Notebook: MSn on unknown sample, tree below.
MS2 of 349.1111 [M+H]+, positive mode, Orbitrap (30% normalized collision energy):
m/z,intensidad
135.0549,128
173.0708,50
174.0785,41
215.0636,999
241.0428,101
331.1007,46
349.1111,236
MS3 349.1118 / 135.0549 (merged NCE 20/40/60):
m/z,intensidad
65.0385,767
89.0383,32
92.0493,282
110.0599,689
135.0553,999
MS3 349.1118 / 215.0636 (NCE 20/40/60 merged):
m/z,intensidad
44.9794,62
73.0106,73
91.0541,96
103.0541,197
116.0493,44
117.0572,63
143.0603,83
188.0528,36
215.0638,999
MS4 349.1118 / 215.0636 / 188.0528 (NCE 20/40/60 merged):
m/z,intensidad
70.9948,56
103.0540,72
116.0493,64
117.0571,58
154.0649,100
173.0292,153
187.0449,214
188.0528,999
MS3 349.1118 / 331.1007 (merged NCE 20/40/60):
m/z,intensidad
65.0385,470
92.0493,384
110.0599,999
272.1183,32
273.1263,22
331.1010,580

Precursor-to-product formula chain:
C19H17N4OS+, minus C12H10N2S gives C7H7N2O+
C19H17N4OS+, minus C7H6N2O gives C12H11N2S+, minus CHN gives C11H10NS+
C19H17N4OS+, minus H2O gives C19H15N4S+
Question: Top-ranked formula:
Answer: C19H16N4OS
Question: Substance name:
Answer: SDCCGSBI-0133601.P001
Question: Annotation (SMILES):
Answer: Cc1ccnc(NC(=O)c2sc3nc(-c4ccccc4)cn3c2C)c1
